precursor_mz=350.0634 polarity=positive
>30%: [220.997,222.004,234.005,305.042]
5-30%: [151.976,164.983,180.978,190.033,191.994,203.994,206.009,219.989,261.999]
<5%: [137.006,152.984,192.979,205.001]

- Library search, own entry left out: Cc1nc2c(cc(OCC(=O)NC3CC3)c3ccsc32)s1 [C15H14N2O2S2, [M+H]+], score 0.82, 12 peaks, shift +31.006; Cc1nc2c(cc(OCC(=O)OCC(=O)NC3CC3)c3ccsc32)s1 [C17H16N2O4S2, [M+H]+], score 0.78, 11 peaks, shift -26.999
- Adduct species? [M+H]+
- What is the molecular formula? C15H15N3O3S2
- Substructure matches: amide, benzene ring, thiophene, thiazole
- Which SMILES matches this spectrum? Cc1nc2c(cc(OCC(=O)NC(C)C(N)=O)c3ccsc32)s1
- Instrument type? Bruker timsTOF Pro 2
- Energy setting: 40 eV
- Collision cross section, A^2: 179.3
